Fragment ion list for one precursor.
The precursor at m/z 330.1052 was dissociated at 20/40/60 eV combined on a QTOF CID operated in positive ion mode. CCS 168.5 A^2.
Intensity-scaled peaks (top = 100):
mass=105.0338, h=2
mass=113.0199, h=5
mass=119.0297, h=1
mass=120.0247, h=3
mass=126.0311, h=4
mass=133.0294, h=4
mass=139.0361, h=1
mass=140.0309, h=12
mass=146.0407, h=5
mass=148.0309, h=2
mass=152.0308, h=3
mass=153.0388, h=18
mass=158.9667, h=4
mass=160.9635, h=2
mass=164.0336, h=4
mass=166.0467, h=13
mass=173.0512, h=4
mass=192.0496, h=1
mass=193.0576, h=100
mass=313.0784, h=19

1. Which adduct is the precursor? [M+H]+
2. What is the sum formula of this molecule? C17H13F2N3O2
3. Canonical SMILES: NC(=O)c1ccccc1OCc1ccn(-c2ccc(F)cc2F)n1
4. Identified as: 2-{[1-(2,4-difluorophenyl)-1H-pyrazol-3-yl]methoxy}benzamide
